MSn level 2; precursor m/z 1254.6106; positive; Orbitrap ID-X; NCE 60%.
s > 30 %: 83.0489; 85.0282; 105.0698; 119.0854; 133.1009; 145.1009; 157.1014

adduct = [M+NH4]+
neutral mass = 1236.5775
fragments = 85.0282 C4H5O2+, 83.0489 C5H7O+
formula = C58H92O28
class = Terpene glycosides
groups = carboxylic acid; ester; alcohol; glycoside
smiles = OC1C(O)C(OC2C(OC(=O)C34CCC(C)(C)CC3C3=CCC5C6(C)CC(O)C(OC7OC(C(=O)O)C(O)C(O)C7O)C(C)(CO)C6C(O)CC5(C)C3(C)CC4)OCC(O)C2O)OC(C)C1OC1OCC(O)C(OC2OC(C)C(O)C(O)C2O)C1O
name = Butyroside C
